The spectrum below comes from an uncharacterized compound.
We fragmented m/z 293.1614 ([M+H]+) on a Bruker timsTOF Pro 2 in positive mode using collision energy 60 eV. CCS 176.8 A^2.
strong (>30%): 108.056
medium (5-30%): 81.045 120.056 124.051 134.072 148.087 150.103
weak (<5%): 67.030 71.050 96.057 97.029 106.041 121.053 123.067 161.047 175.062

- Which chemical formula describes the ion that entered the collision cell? C14H21N4O3+
- Fragment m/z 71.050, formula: C4H7O+
- Formula: C14H20N4O3
- RDBE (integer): 7
- Structure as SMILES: COC1(c2nc(-c3cn(C)nc3C(C)C)no2)CCOC1
